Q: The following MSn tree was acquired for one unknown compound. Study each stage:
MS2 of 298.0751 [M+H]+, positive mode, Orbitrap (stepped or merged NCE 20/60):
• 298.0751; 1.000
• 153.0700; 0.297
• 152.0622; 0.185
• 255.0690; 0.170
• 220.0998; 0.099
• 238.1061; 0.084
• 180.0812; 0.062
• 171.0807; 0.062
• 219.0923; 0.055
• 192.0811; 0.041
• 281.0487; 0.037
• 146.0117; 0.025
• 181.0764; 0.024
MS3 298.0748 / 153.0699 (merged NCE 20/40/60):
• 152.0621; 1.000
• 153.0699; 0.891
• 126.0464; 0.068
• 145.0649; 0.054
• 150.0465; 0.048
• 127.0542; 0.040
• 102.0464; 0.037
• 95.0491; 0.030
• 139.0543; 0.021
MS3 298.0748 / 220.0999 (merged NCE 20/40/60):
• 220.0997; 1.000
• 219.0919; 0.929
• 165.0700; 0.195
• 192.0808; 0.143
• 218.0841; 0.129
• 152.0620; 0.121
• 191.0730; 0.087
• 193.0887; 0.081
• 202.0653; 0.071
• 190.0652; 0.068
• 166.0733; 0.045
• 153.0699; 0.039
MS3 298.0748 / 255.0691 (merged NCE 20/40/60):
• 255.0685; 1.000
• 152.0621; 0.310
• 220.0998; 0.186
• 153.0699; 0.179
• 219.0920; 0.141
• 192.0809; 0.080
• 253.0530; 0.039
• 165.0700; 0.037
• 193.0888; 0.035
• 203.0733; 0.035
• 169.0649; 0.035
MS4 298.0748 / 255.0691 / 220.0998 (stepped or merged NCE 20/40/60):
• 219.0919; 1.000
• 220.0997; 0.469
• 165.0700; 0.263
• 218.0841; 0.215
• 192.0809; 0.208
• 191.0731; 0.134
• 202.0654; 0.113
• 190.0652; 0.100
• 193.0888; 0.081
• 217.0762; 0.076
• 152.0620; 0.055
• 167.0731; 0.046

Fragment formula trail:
C16H13ClN3O+, minus C4H4ClN3O gives C12H9+
C16H13ClN3O+, minus CHClNO gives C15H12N2+
C16H13ClN3O+, minus CHNO gives C15H12ClN2+, minus Cl gives C15H12N2+
- Composition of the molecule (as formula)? C16H12ClN3O
- Annotation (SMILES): Nc1nc(=O)n(-c2cccc(-c3ccccc3)c2)cc1Cl
